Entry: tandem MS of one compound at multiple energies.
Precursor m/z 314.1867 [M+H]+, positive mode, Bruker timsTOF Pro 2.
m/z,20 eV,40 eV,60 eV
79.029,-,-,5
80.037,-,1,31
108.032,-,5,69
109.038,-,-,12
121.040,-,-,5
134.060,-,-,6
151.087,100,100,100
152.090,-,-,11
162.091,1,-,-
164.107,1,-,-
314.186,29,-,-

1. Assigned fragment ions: 151.087 C8H11N2O+; 108.032 C5H4N2O+; 80.037 C4H4N2+
2. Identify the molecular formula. C18H23N3O2
3. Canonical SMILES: Cc1ccc2c(c1)OC(C)CN2C(=O)c1cc(CC(C)C)n[nH]1
